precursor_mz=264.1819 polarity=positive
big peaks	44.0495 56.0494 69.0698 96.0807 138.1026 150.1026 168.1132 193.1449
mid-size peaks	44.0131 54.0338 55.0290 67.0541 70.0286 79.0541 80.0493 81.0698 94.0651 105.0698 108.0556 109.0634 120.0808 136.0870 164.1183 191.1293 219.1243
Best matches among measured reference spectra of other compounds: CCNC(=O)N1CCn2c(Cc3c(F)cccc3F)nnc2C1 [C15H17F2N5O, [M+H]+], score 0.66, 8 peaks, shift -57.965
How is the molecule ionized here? [M+H]+
Monoisotopic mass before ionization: 263.1746
Formulas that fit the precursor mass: C13H21N5O (+0.1 ppm), C13H29NS2 (+1.8 ppm), C10H22FN5O2 (-4.3 ppm)
Neutral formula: C13H21N5O
What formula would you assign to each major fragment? 193.1449 C10H17N4+; 191.1293 C10H15N4+; 150.1026 C8H12N3+; 138.1026 C7H12N3+; 109.0634 C5H7N3+; 69.0698 C5H9+; 56.0494 C3H6N+; 44.0495 C2H6N+
Which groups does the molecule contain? urea
Structure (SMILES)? CCNC(=O)N1CCn2c(nnc2C2CCCC2)C1
Which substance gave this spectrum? 3-cyclopentyl-N-ethyl-5H,6H,7H,8H-[1,2,4]triazolo[4,3-a]pyrazine-7-carboxamide
Instrument: Orbitrap ID-X
CE: 60% (normalized)
